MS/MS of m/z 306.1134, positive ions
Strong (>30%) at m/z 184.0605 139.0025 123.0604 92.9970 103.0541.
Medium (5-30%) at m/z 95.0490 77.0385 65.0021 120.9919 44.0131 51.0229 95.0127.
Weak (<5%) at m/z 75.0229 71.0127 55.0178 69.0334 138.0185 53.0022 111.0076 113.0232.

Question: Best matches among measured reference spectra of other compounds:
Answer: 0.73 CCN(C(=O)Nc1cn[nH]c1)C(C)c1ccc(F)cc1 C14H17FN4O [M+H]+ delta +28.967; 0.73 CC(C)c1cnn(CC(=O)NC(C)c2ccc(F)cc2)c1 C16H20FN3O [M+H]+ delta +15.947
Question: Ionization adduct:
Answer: [M+H]+
Question: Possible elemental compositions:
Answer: C16H16FNO4 (-0.7 ppm), C10H17FN5O3P (+2.7 ppm), C17H17F2NS (+3.8 ppm), C13H17F2NO5 (-4.4 ppm); 22 CHNOPSFCl formulas within 5 ppm
Question: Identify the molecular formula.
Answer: C16H16FNO4
Question: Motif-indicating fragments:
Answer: 77.0385 = phenyl
Question: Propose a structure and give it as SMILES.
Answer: CCN(C(=O)c1cc(C(=O)O)co1)C(C)c1ccc(F)cc1
Question: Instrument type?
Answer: Orbitrap ID-X, MSn scans merged into one pseudo-MS2
Question: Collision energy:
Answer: NCE 15/20/40/60 merged
